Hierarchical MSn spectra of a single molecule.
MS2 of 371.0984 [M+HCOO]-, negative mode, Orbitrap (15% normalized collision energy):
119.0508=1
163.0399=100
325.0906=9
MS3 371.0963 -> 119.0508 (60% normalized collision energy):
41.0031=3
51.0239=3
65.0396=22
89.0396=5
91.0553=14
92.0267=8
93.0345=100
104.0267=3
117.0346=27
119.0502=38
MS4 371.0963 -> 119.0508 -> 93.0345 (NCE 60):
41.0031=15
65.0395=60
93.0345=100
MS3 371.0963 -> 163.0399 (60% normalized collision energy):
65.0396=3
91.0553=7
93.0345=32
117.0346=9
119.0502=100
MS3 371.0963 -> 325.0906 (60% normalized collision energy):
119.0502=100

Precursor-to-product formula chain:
C16H19O10- -(C8H12O9)-> C8H7O- -(C2H2)-> C6H5O-
C16H19O10- -(C7H12O7)-> C9H7O3-
C16H19O10- -(CH2O2)-> C15H17O8-
formula	C15H18O8
name	4-O-beta-D-glucosyl-4-coumaric acid
smiles	c1cc(OC2OC(CO)C(O)C(O)C2O)ccc1C=CC(=O)O
